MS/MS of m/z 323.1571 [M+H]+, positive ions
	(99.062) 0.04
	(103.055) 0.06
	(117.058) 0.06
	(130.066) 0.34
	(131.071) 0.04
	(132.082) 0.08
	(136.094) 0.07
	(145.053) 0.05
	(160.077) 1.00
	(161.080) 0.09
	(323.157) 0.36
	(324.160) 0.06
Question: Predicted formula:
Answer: C17H20F2N2O2
Question: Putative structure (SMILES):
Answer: COc1cccc2[nH]cc(CC(=O)NC3CCC(F)(F)CC3)c12
Question: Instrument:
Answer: Bruker timsTOF Pro 2
Question: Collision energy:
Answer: 20/40/60 eV combined
Question: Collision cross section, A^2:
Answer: 177.9
